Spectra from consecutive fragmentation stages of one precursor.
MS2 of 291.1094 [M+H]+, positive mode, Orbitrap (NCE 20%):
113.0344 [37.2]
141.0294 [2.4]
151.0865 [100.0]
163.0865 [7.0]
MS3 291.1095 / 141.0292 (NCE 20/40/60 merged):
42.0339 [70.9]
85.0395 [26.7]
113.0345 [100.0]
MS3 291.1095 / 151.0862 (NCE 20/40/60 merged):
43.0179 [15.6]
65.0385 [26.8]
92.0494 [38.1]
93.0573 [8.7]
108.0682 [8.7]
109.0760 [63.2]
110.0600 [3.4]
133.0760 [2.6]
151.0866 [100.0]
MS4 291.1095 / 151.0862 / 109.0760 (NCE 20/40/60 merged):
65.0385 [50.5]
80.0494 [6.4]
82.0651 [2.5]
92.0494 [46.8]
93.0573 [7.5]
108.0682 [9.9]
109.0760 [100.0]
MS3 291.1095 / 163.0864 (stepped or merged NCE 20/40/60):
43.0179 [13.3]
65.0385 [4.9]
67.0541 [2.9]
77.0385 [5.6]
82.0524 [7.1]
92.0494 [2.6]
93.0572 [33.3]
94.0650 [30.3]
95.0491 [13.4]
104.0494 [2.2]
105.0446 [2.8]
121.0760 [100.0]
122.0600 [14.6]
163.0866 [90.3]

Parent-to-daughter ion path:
C13H15N4O4+, minus C8H10N2O gives C5H5N2O3+
C13H15N4O4+, minus C5H4N2O3 gives C8H11N2O+, minus C2H2O gives C6H9N2+
C13H15N4O4+, minus C4H4N2O3 gives C9H11N2O+
formula	C13H14N4O4
smiles	CC(=O)Nc1ccc(NC(=O)CN2CC(=O)NC2=O)cc1
